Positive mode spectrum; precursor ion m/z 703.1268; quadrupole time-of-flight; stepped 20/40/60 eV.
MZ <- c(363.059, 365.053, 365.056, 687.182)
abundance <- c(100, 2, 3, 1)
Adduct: [2M+Na]+
Formula: C15H14F2N2O3S
